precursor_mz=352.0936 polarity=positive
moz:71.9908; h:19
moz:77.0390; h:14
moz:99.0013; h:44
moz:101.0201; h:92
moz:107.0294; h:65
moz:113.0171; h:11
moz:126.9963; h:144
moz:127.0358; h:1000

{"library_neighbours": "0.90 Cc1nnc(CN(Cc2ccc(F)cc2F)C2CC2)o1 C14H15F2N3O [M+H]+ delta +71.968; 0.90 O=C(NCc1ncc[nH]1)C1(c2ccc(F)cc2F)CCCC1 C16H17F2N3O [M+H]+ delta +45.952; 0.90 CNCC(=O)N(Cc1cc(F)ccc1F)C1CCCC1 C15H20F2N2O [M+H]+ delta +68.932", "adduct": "[M+H]+", "formula": "C16H15F2N3O2S", "fragments": "127.0358 C7H5F2+; 126.9963 C4H3N2OS+; 107.0294 C7H4F+; 99.0013 C3H3N2S+", "smiles": "CC(=O)Nc1nc(C(=O)N(Cc2ccc(F)cc2F)C2CC2)cs1", "name": "N-cyclopropyl-N-[(2,4-difluorophenyl)methyl]-2-acetamido-1,3-thiazole-4-carboxamide", "instrument": "Bruker timsTOF Pro 2", "collision_energy": "60 eV", "ccs": "177.1"}
